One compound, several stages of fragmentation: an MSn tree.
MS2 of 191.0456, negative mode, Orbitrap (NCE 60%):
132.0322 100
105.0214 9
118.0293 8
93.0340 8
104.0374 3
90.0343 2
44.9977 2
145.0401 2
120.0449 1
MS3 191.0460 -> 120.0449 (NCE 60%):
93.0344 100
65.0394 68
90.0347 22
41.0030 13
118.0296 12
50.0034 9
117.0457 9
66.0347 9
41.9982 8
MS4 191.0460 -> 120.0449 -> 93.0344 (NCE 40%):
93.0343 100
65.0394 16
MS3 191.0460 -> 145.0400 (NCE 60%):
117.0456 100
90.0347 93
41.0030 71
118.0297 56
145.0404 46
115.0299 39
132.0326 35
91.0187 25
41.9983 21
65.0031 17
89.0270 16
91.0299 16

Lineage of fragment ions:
C9H7N2O3- -(CH2O2)-> C8H5N2O-
1. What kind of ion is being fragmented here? [M-H]-
2. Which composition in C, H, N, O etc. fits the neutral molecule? C9H8N2O3
3. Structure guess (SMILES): Oc1cc(C(=O)O)cc2cnn(C)c12
4. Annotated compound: 7-hydroxy-1-methyl-1H-indazole-5-carboxylic acid
